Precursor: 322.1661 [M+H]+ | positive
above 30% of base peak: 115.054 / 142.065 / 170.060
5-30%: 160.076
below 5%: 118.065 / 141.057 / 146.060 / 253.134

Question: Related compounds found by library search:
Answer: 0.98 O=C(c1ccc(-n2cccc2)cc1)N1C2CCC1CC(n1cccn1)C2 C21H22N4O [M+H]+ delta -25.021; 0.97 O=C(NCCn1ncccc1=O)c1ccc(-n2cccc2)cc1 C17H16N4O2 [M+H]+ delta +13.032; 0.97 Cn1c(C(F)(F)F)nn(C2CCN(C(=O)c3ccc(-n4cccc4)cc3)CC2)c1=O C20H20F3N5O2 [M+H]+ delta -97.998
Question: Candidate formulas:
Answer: C18H19N5O (-0.4 ppm), C10H23N7O3S (+1.6 ppm), C12H24ClF4N3 (-2.1 ppm), C13H19F4N5 (+3.6 ppm); 13 CHNOPSFCl formulas within 5 ppm
Question: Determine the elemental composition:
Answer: C18H19N5O
Question: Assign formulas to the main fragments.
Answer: 170.060 C11H8NO+, 160.076 C10H10NO+, 146.060 C9H8NO+, 142.065 C10H8N+, 118.065 C8H8N+
Question: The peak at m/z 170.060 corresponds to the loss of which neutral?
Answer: C7H12N4
Question: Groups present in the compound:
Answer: amide, benzene ring, pyrrolidine
Question: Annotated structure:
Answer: O=C(c1ccc(-n2cccc2)cc1)N1CCCC1Cn1nccn1
Question: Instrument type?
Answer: Orbitrap ID-X
Question: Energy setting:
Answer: NCE 60
